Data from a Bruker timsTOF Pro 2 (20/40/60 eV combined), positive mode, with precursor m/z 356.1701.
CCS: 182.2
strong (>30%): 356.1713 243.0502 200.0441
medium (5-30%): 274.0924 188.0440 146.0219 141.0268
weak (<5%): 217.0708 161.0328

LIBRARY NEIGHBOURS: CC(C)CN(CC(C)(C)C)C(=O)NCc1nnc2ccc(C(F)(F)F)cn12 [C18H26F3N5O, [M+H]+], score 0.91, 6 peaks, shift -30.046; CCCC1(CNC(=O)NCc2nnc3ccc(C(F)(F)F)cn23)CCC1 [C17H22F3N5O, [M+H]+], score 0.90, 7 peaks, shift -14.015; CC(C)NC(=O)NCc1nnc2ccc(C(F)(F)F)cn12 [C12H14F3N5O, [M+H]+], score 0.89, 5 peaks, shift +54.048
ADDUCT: [M+H]+
FORMULA: C16H20F3N5O
SMILES: FC(F)(F)c1ccc2nnc(CNC(=O)N(C)C(C)C3(C)CC3)n2c1
